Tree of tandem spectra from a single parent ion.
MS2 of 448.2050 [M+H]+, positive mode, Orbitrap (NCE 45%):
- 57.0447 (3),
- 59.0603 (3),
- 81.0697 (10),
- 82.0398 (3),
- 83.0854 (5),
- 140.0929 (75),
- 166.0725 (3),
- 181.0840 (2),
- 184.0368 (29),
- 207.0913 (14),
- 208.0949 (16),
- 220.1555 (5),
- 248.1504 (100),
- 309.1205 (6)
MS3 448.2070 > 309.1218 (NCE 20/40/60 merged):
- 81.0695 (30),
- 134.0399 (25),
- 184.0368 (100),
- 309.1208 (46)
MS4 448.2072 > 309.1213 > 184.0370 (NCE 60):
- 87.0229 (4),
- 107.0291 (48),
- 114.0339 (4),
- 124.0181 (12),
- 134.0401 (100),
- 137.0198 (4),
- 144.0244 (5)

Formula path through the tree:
C21H25F3N7O+ -(C5H9N5)-> C16H16F3N2O+ -(C7H11NO)-> C9H5F3N+
formula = C21H24F3N7O
smiles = c1(NC2CCCC(C(=O)NCc3ccc(C#N)cc3C(F)(F)F)C2)nc(C)nc(NC)n1
